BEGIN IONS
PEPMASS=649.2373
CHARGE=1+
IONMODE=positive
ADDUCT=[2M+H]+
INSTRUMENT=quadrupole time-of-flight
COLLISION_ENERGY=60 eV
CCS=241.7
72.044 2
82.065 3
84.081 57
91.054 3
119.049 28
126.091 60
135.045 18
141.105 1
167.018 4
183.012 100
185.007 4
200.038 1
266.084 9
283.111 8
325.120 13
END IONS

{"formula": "C15H20N2O4S", "fragments": "325.120 C15H21N2O4S+, 183.012 C8H7O3S+, 126.091 C7H12NO+, 119.049 C8H7O+, 84.081 C5H10N+", "rdbe": "7", "smiles": "CC(=O)N1CCC(NS(=O)(=O)c2ccc3c(c2)CCO3)CC1"}
